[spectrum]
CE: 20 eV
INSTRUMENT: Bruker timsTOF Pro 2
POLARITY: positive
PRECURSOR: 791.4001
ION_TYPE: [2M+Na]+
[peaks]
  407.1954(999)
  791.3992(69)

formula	C22H28N2O4
